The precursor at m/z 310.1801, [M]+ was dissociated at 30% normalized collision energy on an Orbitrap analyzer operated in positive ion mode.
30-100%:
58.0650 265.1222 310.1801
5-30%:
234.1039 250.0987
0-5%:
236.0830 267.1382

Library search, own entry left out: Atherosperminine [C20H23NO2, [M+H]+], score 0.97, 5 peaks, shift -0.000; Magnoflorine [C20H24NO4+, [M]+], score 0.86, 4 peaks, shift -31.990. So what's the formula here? C20H24NO2+. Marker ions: 58.0650 = dimethyliminium. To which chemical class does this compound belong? Alkaloids and derivatives / Aporphines. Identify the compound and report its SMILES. COc1cc2c3c(c1OC)-c1ccccc1CC3[N+](C)(C)CC2. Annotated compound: N-Methylnuciferine.
